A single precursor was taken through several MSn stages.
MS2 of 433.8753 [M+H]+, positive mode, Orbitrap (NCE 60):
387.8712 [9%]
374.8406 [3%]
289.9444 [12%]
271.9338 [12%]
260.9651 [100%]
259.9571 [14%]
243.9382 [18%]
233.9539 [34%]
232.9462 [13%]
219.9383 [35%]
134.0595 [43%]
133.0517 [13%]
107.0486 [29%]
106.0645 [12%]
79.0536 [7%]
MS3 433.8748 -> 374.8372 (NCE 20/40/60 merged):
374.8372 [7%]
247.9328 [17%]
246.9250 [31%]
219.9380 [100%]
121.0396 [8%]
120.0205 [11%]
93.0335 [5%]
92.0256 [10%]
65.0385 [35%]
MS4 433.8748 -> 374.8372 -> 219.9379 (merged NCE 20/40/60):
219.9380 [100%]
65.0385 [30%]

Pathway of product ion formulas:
C9H10I2NO3+ -(C2H5NO)-> C7H5I2O2+ -(CIO)-> C6H5IO+
Q: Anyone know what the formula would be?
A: C9H9I2NO3
Q: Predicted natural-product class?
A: Amino acids and Peptides > Small peptides
Q: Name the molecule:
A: 3,5-Diiodo-L-tyrosine
Q: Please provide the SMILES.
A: NC(Cc1cc(I)c(O)c(I)c1)C(=O)O
Q: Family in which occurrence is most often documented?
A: Hominidae
